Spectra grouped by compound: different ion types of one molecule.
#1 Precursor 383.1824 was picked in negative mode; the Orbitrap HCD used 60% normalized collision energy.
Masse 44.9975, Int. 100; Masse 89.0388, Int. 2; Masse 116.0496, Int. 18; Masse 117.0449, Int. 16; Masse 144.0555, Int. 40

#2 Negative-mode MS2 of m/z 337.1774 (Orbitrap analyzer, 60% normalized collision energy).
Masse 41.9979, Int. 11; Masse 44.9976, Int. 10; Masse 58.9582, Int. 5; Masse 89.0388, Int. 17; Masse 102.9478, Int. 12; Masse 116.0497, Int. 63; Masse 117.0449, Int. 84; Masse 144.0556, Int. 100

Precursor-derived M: 338.1842 from 383.1824 as [M+HCOO]-, 338.1847 from 337.1774 as [M-H]-.
Q: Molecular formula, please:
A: C18H22N6O
Q: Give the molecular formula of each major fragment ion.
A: from the [M+HCOO]- precursor, 144.0555 C8H6N3-, 117.0449 C7H5N2-
Q: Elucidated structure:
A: Cc1c(C(=O)NCCn2cc(-c3ccccc3)nn2)cnn1C(C)C
